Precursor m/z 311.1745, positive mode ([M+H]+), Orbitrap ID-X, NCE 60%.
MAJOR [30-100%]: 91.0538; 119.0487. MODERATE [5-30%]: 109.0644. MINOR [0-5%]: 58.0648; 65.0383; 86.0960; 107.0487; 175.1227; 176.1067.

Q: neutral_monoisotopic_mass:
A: 310.1681
Q: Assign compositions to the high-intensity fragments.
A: 119.0487 C8H7O+, 91.0538 C7H7+
Q: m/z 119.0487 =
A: C8H7O+
Q: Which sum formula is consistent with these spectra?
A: C19H22N2O2
Q: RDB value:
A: 10
Q: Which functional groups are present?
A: amide, benzene ring
Q: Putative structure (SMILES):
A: c1(C(=O)NC(C)CNC(=O)c2ccccc2C)ccccc1C
